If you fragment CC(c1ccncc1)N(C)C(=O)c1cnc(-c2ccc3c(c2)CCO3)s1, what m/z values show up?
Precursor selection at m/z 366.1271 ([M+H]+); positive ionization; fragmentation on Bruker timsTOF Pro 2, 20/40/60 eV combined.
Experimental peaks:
strong (>30%): 135.092 [C8H11N2+] 202.033 [C11H8NOS+] 366.128 [C20H20N3O2S+]
medium (5-30%): 80.049 [C5H6N+] 106.065 [C7H8N+] 121.076 [C7H9N2+] 145.053 [C9H7NO+] 204.045
CCS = 199.5
